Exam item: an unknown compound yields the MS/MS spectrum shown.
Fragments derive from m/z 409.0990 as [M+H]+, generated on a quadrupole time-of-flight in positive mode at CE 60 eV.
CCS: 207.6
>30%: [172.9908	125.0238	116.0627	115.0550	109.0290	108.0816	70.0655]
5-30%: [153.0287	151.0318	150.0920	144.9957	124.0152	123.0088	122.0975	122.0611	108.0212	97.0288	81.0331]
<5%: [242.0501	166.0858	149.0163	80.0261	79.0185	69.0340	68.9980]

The [M+H]+ assignment implies a neutral mass of 409.0990 - 1.0073 = 408.0917 Da.
Of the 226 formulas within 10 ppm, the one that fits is C19H21ClN2O4S (+1.6 ppm, RDBE 10).
Key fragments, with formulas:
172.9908 C6H5O4S+, loss of C13H17ClN2
144.9957 C5H5O3S+, loss of C14H17ClN2O
122.0611 C7H8NO+, loss of C12H14ClNO3S
116.0627 C9H8+, loss of C10H14ClN2O4S
115.0550 C9H7+, loss of C10H15ClN2O4S
109.0290 C6H5O2+, loss of C13H17ClN2O2S
108.0816 C7H10N+, loss of C12H12ClNO4S
81.0331 C5H5O+, loss of C14H17ClN2O3S
70.0655 C4H8N+, loss of C15H14ClNO4S; pyrrolinium (proline/pyrrolidine immonium)
Proposed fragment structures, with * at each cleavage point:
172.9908 *C(=O)c1cc(S(*)(=O)=O)c(C)o1
144.9957 *c1cc(S(*)(=O)=O)c(C)o1
116.0627 *c1cccc(C2CC2*)c1
115.0550 *c1cccc(C2CC2*)c1
Record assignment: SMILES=Cc1oc(C(=O)NC2CC2c2cccc(Cl)c2)cc1S(=O)(=O)N1CCCC1; formula=C19H21ClN2O4S
